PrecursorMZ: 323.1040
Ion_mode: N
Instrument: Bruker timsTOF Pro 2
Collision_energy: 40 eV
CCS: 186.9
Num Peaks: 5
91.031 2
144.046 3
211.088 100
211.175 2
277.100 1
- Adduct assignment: [M-H]-
- Formula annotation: C18H16N2O4
- Elucidated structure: O=C(O)C1(C(=O)Nc2cccc(-c3ccc4c(c3)CCO4)n2)CC1
